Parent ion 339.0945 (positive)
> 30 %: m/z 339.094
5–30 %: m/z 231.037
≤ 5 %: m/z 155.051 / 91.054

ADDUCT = [M+H]+
CANDIDATE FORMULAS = C14H18N4O2S2 (+0.3 ppm), C13H20ClFN2O3S (+1.5 ppm), C19H12F2N2O2 (+1.6 ppm), C16H13F3N2O3 (-1.8 ppm), C10H21ClF2N2O4S (-1.9 ppm); 55 CHNOPSFCl formulas within 5 ppm
FORMULA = C14H18N4O2S2
SMILES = C(c1ccccc1)S(=O)(=O)N1CC(N(C)c2nc(C)ns2)C1
INSTRUMENT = Orbitrap ID-X
COLLISION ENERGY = NCE 20%
